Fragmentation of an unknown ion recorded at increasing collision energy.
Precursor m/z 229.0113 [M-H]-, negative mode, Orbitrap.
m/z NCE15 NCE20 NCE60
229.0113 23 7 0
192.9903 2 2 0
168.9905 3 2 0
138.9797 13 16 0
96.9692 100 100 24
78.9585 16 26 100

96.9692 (H2O4P-) is most intense at low collision energy but is overtaken by 78.9585 (O3P-) at high collision energy.
Q: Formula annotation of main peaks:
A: 138.9797 C2H4O5P-; 96.9692 H2O4P-; 78.9585 O3P-
Q: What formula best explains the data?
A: C5H11O8P
Q: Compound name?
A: ribose-5-phosphate
Q: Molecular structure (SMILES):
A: O=CC(O)C(O)C(O)COP(=O)(O)O
